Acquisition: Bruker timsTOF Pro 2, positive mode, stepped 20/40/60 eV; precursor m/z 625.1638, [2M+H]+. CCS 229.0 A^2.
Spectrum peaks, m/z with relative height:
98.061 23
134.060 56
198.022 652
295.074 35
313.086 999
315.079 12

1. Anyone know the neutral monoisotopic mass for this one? 312.0780
2. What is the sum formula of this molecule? C13H16N2O5S
3. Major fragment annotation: 198.022 C8H8NO3S+, 134.060 C8H8NO+
4. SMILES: CNS(=O)(=O)c1ccc(C(=O)N2CCC(C(=O)O)C2)cc1
